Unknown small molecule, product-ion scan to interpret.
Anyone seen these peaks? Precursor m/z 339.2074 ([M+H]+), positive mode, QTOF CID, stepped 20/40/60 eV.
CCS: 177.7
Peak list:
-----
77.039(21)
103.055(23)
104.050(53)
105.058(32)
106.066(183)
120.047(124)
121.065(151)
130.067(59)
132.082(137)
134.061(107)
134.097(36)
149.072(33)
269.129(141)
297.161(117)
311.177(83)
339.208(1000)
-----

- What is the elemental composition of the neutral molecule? C21H26N2O2
- Translate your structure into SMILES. CC(C)Oc1ccc(CCNC(=O)C2(c3ccncc3)CCC2)cc1
